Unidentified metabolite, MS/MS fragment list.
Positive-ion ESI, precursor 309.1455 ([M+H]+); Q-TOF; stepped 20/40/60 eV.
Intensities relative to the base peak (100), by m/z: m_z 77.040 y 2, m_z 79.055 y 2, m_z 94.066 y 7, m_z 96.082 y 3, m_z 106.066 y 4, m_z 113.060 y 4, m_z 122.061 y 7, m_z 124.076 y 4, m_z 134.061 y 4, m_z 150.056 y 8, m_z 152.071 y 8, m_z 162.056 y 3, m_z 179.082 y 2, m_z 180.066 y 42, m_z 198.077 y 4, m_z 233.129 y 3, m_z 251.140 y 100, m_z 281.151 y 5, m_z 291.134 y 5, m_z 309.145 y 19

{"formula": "C15H20N2O5", "smiles": "CC1(C)COC(=O)C1NC(=O)c1coc(C2CCOCC2)n1", "name": "N-(4,4-dimethyl-2-oxooxolan-3-yl)-2-(oxan-4-yl)-1,3-oxazole-4-carboxamide"}
